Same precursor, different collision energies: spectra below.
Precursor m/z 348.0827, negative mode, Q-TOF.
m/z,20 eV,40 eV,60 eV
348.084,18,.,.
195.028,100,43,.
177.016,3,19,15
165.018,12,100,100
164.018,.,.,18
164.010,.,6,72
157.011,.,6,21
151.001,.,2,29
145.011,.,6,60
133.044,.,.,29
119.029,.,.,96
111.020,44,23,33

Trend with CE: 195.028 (C10H8FOS-) dominant early, 165.018 (C9H6FS-) dominant late.
adduct: [M-H]-
fragments: 195.028 C10H8FOS-; 177.016 C10H6FS-; 165.018 C9H6FS-; 157.011 C10H5S-; 151.001 C8H4FS-; 145.011 C9H5S-
formula: C16H16FN3O3S
smiles: CC(NC(=O)c1sc2cccc(F)c2c1COC)c1nc(C)no1
